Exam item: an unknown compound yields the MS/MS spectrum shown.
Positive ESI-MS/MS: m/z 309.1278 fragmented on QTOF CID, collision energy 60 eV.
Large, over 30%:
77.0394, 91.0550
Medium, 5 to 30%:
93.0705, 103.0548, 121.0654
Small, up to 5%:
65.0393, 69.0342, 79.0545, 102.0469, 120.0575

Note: [M+H]+ assumed; M = 309.1278 - 1.0073 = 308.1205 Da.
Of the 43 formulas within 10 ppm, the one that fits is C15H20N2O3S (+3.4 ppm, RDBE 7).
Top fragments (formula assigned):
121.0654 C8H9O+, loss of C7H12N2O2S
103.0548 C8H7+, loss of C7H14N2O3S
93.0705 C7H9+, loss of C8H12N2O3S
91.0550 C7H7+, loss of C8H14N2O3S
77.0394 C6H5+, loss of C9H16N2O3S; phenyl
Substructures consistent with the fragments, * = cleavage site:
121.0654 *Oc1cc(*)c(C)cc1C
103.0548 *c1cc(*)c(C)cc1C
Compound: CCOc1cc(S(=O)(=O)n2nc(C)cc2C)c(C)cc1C; Formula: C15H20N2O3S
